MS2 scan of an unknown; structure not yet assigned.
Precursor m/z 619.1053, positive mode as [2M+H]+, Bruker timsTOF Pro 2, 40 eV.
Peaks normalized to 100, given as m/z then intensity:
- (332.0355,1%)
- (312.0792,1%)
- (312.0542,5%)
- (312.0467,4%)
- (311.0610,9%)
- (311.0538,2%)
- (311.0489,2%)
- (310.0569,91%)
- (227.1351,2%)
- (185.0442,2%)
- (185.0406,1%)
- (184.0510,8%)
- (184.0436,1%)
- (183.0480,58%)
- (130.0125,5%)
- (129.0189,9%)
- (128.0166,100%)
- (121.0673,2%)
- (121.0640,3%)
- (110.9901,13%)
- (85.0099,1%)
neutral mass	309.0493
precursor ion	C28H31N2O6S4+
fragments	310.0569 C14H16NO3S2+, 183.0480 C9H11O2S+, 128.0166 C5H6NOS+
formula	C14H15NO3S2
rdbe	8
groups	amide, sulfone, benzene ring, thiophene
smiles	CC(NC(=O)c1cccs1)c1ccc(S(C)(=O)=O)cc1
